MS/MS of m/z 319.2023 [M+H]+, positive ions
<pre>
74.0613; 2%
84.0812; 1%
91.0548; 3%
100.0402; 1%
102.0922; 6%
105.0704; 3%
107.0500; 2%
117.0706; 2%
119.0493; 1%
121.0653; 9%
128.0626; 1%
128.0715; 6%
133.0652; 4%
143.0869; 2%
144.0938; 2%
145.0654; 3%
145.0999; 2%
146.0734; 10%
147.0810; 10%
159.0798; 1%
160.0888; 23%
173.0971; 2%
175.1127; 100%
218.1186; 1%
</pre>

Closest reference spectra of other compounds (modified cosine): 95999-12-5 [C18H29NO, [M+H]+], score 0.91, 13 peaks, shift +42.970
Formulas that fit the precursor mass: C11H26N8OS (0.0 ppm), C18H26N2O3 (+2.1 ppm), C11H23FN8O2 (+7.0 ppm), C15H30N2O3S (-8.5 ppm), C13H24F2N6O (-9.2 ppm); 17 CHNOPSFCl formulas within 10 ppm
Identify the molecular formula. C18H26N2O3
Assign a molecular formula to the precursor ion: C18H27N2O3+
Signature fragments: 91.0548 = benzyl/tropylium
Annotated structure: COc1ccc2c(c1)CCCC2CNC(=O)N(C)C1CCOC1
Compound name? 1-[(6-methoxy-1,2,3,4-tetrahydronaphthalen-1-yl)methyl]-3-methyl-3-(oxolan-3-yl)urea
Instrument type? Bruker timsTOF Pro 2
Collision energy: 40 eV
Collision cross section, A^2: 173.2
